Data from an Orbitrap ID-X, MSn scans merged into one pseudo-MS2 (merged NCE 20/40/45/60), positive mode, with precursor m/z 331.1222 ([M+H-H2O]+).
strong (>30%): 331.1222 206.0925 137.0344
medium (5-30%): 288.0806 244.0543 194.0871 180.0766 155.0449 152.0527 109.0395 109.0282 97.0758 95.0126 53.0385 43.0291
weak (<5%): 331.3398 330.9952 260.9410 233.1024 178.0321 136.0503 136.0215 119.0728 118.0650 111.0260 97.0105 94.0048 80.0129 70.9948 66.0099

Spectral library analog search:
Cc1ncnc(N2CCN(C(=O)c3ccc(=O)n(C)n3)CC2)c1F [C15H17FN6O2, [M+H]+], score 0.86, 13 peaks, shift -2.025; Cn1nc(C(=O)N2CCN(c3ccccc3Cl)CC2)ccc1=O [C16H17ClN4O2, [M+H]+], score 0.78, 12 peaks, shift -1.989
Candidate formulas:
C16H20N4O3S (-0.4 ppm), C14H14F2N8O (-1.1 ppm), C19H16F4N2 (+1.5 ppm), C14H27Cl2FO4 (-4.5 ppm); 43 CHNOPSFCl formulas within 5 ppm
Molecular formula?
C16H20N4O3S
Structure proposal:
Cn1nc(C(=O)N2CCN(CC(O)c3cccs3)CC2)ccc1=O
